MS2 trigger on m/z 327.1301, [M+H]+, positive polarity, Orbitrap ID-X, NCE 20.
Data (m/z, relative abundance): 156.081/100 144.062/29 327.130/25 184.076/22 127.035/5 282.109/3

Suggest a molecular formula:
C19H16F2N2O
Proposed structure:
c1(-n2cccc2CC(=O)NCc2cc(F)ccc2F)ccccc1
Name:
N-[(2,5-DIFLUOROPHENYL)METHYL]-2-(1-PHENYL-1H-PYRROL-2-YL)ACETAMIDE
